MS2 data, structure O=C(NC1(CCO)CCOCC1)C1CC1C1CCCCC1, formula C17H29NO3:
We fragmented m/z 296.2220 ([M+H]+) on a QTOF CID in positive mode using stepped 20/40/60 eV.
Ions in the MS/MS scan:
n            peak_mz      INTENSITY    annotation
===================================================
1            296.223      20           C17H30NO3+
2            169.124      2            C10H17O2+
3            168.139      100          C10H18NO+
4            151.113      7            C10H15O+
5            146.119      4            C7H16NO2+
6            133.102      10           C10H13+
7            111.081      4            C7H11O+
8            109.102      2            C8H13+
9            107.086      2            C8H11+
10           105.071      5            C8H9+
11           99.081       3            C6H11O+
12           93.071       14           C7H9+
13           91.055       20           C7H7+
14           81.070       20           C6H9+
15           79.055       11           C6H7+
16           77.039       12           C6H5+
17           72.045       28           C3H6NO+
18           67.055       5            C5H7+
